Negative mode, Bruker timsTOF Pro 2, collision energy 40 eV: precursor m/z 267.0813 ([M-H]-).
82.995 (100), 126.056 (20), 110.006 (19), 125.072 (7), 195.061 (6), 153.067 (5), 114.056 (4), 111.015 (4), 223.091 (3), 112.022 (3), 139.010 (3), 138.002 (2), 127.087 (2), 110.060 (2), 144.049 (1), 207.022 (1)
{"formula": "C12H16N2O3S", "smiles": "O=C(CN1CCCC1C(=O)O)NCc1cccs1", "name": "(2R)-1-({[(thiophen-2-yl)methyl]carbamoyl}methyl)pyrrolidine-2-carboxylic acid"}
